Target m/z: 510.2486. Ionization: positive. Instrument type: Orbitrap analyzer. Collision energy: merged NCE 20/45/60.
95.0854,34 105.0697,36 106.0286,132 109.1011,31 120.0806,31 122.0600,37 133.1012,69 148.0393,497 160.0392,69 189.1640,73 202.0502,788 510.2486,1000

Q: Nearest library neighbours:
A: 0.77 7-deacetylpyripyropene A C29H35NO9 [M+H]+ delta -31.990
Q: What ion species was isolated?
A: [M+H]+
Q: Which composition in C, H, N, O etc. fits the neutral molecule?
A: C29H35NO7
Q: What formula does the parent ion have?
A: C29H36NO7+
Q: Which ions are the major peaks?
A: 202.0502 C11H8NO3+; 189.1640 C14H21+; 160.0392 C9H6NO2+
Q: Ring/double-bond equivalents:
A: 13
Q: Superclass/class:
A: Steroids and steroid derivatives
Q: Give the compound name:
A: Pyripyropene O
Q: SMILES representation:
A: CC(=O)OCC1(C)C(OC(C)=O)CCC2(C)C3Cc4c(cc(-c5cccnc5)oc4=O)OC3(C)CCC12
Q: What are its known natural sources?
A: Aspergillus fumigatus
